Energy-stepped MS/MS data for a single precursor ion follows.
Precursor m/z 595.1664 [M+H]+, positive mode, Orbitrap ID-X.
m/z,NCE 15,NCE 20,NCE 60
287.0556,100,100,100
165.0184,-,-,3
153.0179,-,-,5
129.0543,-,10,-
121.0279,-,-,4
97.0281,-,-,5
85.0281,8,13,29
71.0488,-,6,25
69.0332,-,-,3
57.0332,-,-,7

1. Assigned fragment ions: 287.0556 C15H11O6+, 85.0281 C4H5O2+, 71.0488 C4H7O+
2. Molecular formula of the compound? C27H30O15
3. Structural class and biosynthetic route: Shikimates and Phenylpropanoids > Flavonoids
4. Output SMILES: Oc1cc(O)c2c(=O)c(OC3OC(COC4OC(C)C(O)C(O)C4O)C(O)C(O)C3O)c(-c3ccc(O)cc3)oc2c1
5. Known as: Nicotiflorin
6. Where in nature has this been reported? Ginkgo biloba, Camellia sinensis, among others
